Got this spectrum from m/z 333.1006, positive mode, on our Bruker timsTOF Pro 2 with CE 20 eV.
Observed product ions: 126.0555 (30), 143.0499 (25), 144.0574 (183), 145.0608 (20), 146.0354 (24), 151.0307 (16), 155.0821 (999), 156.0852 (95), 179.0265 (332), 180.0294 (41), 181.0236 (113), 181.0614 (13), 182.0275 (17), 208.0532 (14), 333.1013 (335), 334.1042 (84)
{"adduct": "[M+H]+", "formula": "C17H17ClN2O3", "smiles": "O=C(C1CC1c1cccc(Cl)c1)N1CC(c2cc(CO)on2)C1"}
